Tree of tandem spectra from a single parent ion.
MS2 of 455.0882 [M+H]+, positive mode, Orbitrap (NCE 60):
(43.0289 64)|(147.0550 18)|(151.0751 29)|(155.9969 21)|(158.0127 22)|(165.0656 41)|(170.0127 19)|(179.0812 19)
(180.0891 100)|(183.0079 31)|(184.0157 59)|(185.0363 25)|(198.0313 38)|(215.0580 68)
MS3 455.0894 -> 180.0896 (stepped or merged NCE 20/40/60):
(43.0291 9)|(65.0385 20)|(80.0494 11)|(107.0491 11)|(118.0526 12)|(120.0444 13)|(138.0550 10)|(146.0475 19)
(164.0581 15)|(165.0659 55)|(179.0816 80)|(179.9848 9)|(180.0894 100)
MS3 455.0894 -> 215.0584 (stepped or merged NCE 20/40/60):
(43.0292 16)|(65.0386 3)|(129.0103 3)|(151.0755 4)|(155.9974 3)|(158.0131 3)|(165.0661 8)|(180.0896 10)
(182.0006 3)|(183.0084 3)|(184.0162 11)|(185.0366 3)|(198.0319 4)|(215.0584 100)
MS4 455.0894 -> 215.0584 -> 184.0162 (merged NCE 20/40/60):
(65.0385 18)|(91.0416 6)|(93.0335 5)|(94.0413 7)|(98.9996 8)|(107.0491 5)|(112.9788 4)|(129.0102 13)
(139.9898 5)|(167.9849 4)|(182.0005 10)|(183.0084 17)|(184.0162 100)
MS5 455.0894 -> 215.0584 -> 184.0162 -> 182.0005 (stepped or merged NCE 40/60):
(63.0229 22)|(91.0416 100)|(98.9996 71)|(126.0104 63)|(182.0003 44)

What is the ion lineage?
C19H21Cl2N4O5+ -(C10H9ClN2O3)-> C9H12ClN2O2+ -(CH5N)-> C8H7ClNO2+ -(H2)-> C8H5ClNO2+
Identify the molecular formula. C19H20Cl2N4O5. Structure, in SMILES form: COc1cc(C=NNC(=O)NN=Cc2cc(Cl)c(OC)c(OC)c2)cc(Cl)c1OC.
